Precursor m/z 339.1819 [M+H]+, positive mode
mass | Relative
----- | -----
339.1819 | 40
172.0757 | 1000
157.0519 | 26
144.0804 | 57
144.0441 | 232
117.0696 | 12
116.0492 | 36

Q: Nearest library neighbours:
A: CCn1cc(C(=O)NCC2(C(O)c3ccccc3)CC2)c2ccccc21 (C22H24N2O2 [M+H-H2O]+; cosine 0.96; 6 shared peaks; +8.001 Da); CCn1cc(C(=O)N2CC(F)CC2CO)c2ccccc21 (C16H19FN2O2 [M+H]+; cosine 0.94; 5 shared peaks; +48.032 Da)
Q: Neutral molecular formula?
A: C19H22N4O2
Q: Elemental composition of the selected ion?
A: C19H23N4O2+
Q: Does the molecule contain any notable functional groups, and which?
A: amide; benzene ring; indole; piperidine
Q: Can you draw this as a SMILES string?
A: CCn1cc(C(=O)N2CCCC(c3nc(C)no3)C2)c2ccccc21
Q: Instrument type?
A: Orbitrap ID-X
Q: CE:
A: stepped or merged NCE 15/20/30/60
